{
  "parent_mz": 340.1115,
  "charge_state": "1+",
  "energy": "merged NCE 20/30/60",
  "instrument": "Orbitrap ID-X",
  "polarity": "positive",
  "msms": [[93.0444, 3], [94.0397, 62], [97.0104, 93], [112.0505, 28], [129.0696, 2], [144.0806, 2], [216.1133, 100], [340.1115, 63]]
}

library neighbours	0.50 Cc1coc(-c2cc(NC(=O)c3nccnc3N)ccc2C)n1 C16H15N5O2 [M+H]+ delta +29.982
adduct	[M+H]+
formula	C18H17N3O2S
rdbe	12
smiles	O=C(Cc1ccsc1)N1CC(c2ccccc2)C(c2ncon2)C1
